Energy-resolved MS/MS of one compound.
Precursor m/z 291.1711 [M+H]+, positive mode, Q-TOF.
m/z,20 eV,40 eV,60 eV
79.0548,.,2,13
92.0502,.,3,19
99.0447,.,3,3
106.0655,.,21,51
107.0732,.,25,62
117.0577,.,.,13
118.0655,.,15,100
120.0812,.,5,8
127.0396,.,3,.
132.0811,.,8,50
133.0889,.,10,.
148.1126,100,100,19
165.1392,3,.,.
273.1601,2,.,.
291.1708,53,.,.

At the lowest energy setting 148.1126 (C10H14N+) is the base peak; at the highest, 118.0655 (C8H8N+) is.
Fragments	148.1126 C10H14N+; 133.0889 C9H11N+; 132.0811 C9H10N+; 118.0655 C8H8N+; 107.0732 C7H9N+; 106.0655 C7H8N+; 92.0502 C6H6N+
Formula	C16H22N2O3
Smiles	COC(=O)C1CC1C(=O)NC(c1ncccc1C)C(C)C
